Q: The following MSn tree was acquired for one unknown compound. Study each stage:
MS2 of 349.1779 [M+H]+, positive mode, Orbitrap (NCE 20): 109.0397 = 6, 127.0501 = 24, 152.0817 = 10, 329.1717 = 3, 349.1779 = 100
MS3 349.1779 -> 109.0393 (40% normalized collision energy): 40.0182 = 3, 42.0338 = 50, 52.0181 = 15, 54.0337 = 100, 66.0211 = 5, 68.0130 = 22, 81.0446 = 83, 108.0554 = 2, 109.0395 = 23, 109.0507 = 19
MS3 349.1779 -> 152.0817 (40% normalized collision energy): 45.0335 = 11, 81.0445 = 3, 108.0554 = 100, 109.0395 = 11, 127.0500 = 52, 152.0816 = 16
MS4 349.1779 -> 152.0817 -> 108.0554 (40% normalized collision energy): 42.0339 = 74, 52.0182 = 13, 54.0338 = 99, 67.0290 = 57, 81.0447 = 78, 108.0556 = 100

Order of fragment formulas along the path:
C16H22FN6O2+ -(C11H17FN4O)-> C5H5N2O+
C16H22FN6O2+ -(C9H12FN3O)-> C7H10N3O+ -(C2H4O)-> C5H6N3+
Which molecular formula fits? C16H21FN6O2. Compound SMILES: CC(C)c1nc(N2CCN(C(=O)c3cn(C)cn3)CC2)[nH]c(=O)c1F.
